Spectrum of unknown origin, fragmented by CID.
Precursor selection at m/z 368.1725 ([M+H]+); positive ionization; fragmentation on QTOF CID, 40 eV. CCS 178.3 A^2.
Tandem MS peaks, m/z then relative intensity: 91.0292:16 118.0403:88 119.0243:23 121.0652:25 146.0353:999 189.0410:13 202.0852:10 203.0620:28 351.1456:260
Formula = C19H21N5O3
Smiles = COc1ccc(CC(C)CNC(=O)c2ccnc3c(C(N)=O)cnn23)cc1
